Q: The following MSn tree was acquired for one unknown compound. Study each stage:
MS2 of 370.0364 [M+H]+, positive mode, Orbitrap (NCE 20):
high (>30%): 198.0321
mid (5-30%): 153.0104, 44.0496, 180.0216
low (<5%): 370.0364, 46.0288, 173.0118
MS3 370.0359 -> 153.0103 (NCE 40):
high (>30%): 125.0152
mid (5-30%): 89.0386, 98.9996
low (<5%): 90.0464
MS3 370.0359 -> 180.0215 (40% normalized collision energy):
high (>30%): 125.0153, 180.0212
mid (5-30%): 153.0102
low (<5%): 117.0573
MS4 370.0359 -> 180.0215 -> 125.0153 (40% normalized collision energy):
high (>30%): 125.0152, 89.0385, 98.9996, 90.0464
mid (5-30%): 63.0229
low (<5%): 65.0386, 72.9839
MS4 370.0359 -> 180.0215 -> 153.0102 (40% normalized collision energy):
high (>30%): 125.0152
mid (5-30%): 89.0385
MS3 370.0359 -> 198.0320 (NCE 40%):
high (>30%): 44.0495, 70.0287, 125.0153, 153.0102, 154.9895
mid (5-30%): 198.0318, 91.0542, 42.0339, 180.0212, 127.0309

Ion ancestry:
C15H14Cl2N3O4+ -(C7H8ClN3O3)-> C8H6ClO+
C15H14Cl2N3O4+ -(C6H7ClN2O3)-> C9H7ClNO+ -(C2HNO)-> C7H6Cl+
C15H14Cl2N3O4+ -(C6H7ClN2O3)-> C9H7ClNO+ -(CHN)-> C8H6ClO+
C15H14Cl2N3O4+ -(C6H5ClN2O2)-> C9H9ClNO2+
Q: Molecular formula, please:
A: C15H13Cl2N3O4
Q: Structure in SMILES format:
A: NCCOc1ccc(Cl)cc1C(=O)Nc1ccc([N+](=O)[O-])cc1Cl
